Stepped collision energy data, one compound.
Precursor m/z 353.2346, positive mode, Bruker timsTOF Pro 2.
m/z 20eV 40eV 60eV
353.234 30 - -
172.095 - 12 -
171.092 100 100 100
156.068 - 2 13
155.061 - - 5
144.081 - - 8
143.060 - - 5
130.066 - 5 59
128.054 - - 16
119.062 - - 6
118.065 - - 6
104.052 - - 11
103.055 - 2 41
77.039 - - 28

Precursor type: [M+H]+. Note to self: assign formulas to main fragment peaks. 171.092 C11H11N2+, 156.068 C10H8N2+, 77.039 C6H5+. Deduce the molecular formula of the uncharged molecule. C21H28N4O. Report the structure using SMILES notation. Cc1nn(-c2ccccc2)cc1CN1CCCC(C(=O)NCC2CC2)C1.
